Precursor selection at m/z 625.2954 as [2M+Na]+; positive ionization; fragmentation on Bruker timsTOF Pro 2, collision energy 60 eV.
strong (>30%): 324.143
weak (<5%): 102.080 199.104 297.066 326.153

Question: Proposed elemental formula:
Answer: C14H23NO6
Question: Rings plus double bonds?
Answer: 4
